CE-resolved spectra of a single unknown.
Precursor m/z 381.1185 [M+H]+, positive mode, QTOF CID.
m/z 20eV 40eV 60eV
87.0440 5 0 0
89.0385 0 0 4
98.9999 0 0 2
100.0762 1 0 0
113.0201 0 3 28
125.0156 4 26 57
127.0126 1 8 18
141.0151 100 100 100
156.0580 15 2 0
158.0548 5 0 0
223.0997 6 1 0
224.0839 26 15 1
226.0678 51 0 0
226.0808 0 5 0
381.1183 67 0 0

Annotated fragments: 226.0678 C11H10F2NO2+, 224.0839 C12H15ClNO+, 156.0580 C8H11ClN+, 141.0151 C7H3F2O+, 113.0201 C6H3F2+
What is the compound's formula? C19H19ClF2N2O2
Elucidated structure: CN(Cc1cccc(Cl)c1)C(=O)CCCNC(=O)c1ccc(F)cc1F
